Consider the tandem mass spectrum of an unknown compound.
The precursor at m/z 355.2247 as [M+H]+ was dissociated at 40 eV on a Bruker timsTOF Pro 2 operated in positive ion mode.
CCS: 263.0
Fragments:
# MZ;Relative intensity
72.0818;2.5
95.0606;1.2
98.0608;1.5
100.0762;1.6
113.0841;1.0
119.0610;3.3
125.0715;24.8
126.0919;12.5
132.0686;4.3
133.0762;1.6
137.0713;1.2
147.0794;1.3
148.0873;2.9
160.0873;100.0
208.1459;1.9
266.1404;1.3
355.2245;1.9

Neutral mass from [M+H]+: 355.2247 - 1.0073 = 354.2174 Da.
Candidate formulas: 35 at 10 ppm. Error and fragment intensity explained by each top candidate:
C19H26N6O +1.7 ppm, 100%
C17H31N4O2P -2.9 ppm, 100%
C18H30N2O5 +5.5 ppm, 100%
Fragment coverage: C19H26N6O equals C18H30N2O5. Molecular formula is C19H26N6O (+1.7 ppm, RDBE 10).
MS2 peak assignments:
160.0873 C9H10N3+, loss of C10H17N3O
132.0686 C8H8N2+, loss of C11H19N4O
126.0919 C7H12NO+, loss of C12H15N5
125.0715 C6H9N2O+, loss of C13H18N4
119.0610 C7H7N2+, loss of C12H20N4O
These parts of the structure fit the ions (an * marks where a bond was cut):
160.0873 *CNc1nc2ccccc2n1C
132.0686 *c1nc2ccccc2n1C
126.0919 *CC1OCCN(CC)C1*
119.0610 *c1nc2ccccc2n1*
ID: C(C)N1CCOC(CNc2nc3ccccc3n2C)C1c1ccnn1C  FORMULA: C19H26N6O
